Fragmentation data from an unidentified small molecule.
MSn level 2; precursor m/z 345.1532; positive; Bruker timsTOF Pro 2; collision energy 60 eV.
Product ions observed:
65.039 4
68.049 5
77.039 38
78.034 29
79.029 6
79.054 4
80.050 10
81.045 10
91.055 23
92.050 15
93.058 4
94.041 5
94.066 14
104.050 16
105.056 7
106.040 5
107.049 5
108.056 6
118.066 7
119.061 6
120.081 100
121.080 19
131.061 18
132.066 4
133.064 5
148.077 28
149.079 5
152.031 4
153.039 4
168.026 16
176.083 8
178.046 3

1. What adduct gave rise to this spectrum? [M+H]+
2. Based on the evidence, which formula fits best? C18H18F2N4O
3. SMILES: O=C(c1ccc(N2CCCC2)nn1)N1CCCc2cc(F)c(F)cc21
4. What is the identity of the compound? 6,7-difluoro-1-[6-(pyrrolidin-1-yl)pyridazine-3-carbonyl]-1,2,3,4-tetrahydroquinoline
